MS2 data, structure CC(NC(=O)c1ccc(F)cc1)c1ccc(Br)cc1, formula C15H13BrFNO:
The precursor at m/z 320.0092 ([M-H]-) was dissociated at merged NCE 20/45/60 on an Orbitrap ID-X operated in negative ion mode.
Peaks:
78.9183 (83, Br-), 95.0297 (11, C6H4F-), 223.9709 (6, C9H7BrNO-), 320.0089 (100, C15H12BrFNO-)
